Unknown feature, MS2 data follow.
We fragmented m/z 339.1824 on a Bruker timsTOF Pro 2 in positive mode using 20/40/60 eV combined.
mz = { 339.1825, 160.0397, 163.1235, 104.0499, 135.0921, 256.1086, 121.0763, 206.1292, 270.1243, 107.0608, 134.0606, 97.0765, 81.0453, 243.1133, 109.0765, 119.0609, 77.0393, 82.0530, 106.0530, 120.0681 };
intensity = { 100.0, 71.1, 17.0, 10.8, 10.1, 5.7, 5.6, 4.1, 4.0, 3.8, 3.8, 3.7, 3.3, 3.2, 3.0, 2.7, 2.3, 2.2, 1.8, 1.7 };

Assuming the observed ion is [M+H]+, M is 339.1824 - 1.0073 = 338.1751 Da.
10 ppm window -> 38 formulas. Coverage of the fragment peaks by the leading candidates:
C16H23FN4O3 -0.9 ppm, 92%
C17H27N2O3P -2.4 ppm, 89%
C19H22N4O2 +2.5 ppm, 100%
C14H23ClN8 +5.0 ppm, 56%
C16H26N4O2S -7.5 ppm, 92%
Chosen: C19H22N4O2. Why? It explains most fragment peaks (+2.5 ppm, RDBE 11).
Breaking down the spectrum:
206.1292 C11H16N3O+, loss of C8H7NO
163.1235 C10H15N2+, loss of C9H8N2O2
160.0397 C9H6NO2+, loss of C10H17N3
135.0921 C8H11N2+, loss of C11H12N2O2
121.0763 C7H9N2+, loss of C12H14N2O2
107.0608 C6H7N2+, loss of C13H16N2O2
104.0499 C7H6N+, loss of C12H17N3O2
For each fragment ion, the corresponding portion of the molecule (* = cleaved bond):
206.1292 *C(=O)N1CCCCC1c1nccn1CC
163.1235 *CCCCC(*)c1nccn1CC
160.0397 *C(=O)c1cc2nc(C)ccc2o1
135.0921 *CCC(*)c1nccn1CC
The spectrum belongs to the C19H22N4O2 compound CCn1ccnc1C1CCCCN1C(=O)c1cc2nc(C)ccc2o1.
